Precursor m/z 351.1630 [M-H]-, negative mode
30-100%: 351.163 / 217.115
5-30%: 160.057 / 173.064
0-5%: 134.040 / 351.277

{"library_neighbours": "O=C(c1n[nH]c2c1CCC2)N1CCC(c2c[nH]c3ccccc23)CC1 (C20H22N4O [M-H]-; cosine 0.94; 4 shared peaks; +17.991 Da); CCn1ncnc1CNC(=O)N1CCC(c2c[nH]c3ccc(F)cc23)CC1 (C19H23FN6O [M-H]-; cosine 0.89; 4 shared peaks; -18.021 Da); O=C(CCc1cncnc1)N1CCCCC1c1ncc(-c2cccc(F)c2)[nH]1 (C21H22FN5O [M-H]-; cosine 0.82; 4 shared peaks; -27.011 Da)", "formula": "C20H21FN4O", "fragments": "217.115 C13H14FN2-, 173.064 C11H8FN-, 160.057 C10H7FN-", "rdbe": "12", "groups": "amide; benzene ring; indole; piperidine; pyrazole; aryl fluoride", "smiles": "C1CN(C(=O)c2n[nH]c3c2CCC3)CCC1c1c[nH]c2ccc(F)cc12", "instrument": "Bruker timsTOF Pro 2", "collision_energy": "stepped 20/40/60 eV", "ccs": "192.4"}
